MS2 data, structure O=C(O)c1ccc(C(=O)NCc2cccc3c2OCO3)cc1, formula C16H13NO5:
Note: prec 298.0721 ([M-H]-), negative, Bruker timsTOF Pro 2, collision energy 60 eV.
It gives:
91.019 | 24 <C6H3O->; 93.035 | 100 <C6H5O->; 106.043 | 10 <C7H6O->; 108.022 | 5 <C6H4O2->; 109.030 | 5 <C6H5O2->; 118.029 | 33 <C7H4NO->; 119.036 | 11; 120.045 | 37 <C7H6NO->; 121.029 | 48 <C7H5O2->; 122.060 | 4 <C7H8NO->; 133.017 | 6 <C7H3NO2->; 134.025 | 22 <C7H4NO2->; 134.038 | 6 <C8H6O2->; 148.041 | 4 <C8H6NO2->; 169.067 | 5; 207.070 | 4 <C14H9NO->
Ion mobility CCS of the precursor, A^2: 182.4
